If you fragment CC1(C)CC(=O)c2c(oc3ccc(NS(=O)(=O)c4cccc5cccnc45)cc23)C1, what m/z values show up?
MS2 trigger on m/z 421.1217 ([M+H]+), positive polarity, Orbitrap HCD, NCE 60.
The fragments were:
mz <- c(173.047, 229.110, 145.052, 128.049, 146.060, 228.102, 214.086, 174.055)
relInt <- c(100, 70, 17, 5, 4, 3, 3, 3)
assignment <- c("C10H7NO2+", "C14H15NO2+", "C9H7NO+", "C9H6N+", "C9H8NO+", "C14H14NO2+", "C13H12NO2+", "C10H8NO2+")
